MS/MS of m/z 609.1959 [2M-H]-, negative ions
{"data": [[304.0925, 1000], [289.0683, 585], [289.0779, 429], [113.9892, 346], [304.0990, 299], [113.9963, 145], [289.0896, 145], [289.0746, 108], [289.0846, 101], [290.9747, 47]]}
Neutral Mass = 305.1010
Formula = C12H17F2N3O2S
Instrument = Bruker timsTOF Pro 2
Collision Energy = 20/40/60 eV combined
